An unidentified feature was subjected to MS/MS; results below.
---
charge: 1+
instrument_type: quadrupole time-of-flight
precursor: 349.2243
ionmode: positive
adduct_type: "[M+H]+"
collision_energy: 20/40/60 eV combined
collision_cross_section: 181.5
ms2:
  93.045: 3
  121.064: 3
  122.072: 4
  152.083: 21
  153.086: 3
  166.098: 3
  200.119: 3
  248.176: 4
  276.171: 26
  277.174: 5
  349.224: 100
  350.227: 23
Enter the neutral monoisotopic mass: 348.2161. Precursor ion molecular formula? C18H29N4O3+. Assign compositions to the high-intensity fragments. 276.171 C15H22N3O2+, 248.176 C14H22N3O+, 166.098 C8H12N3O+, 152.083 C7H10N3O+, 122.072 C6H8N3+. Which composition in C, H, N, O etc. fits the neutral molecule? C18H28N4O3. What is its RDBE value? 7. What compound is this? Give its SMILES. C(OC)c1cc(N2CCC(C3CCC(C(=O)N(C)C)O3)CC2)ncn1.
